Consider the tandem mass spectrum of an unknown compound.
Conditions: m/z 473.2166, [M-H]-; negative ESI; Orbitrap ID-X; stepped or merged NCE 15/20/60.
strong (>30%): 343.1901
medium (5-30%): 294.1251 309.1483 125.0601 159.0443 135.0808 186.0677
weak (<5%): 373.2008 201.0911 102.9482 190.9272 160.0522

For [M-H]- the neutral molecule weighs 473.2166 + 1.0073 = 474.2239.
Searched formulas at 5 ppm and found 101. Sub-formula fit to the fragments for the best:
C19H31FN6O7 +0.1 ppm, 97%
C27H35FO4S -0.3 ppm, 95%
C20H35FN6O2S2 -1.7 ppm, 97%
C26H34O8 -3.1 ppm, 97%
Coverage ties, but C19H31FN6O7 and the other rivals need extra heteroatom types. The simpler C26H34O8 is right (-3.1 ppm; RDBE 10).
Annotated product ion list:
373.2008 C22H29O5-, loss of C4H4O3
343.1901 C21H27O4-, loss of C5H6O4
309.1483 C20H21O3-, loss of C6H12O5
294.1251 C19H18O3-, loss of C7H15O5
201.0911 C13H13O2-, loss of C13H20O6
186.0677 C12H10O2-, loss of C14H23O6
159.0443 C10H7O2-, loss of C16H26O6
135.0808 C9H11O-, loss of C17H22O7
125.0601 C7H9O2-, loss of C19H24O6
Assigned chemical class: Lipids and lipid-like molecules > Steroids and steroid derivatives > Pregnane steroids
Best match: Methylprednisolone hemisuccinate (C26H34O8), SMILES CC1CC2C(C(O)CC3(C)C2CCC3(O)C(=O)COC(=O)CCC(=O)O)C2(C)C=CC(=O)C=C12
